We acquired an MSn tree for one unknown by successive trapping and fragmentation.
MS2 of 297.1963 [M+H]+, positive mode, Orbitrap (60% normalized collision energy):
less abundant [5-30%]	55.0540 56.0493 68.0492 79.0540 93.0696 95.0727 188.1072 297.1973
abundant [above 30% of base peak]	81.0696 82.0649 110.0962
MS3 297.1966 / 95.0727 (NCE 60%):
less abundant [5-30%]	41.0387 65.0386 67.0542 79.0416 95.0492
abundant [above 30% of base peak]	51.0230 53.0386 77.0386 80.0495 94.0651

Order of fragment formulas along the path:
C19H25N2O+, minus C13H16NO gives C6H9N+
{"formula": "C19H24N2O", "smiles": "c12c3cccc1C(=O)N(C1CN4CCC1CC4)CC2CCC3", "name": "Palonosetron"}
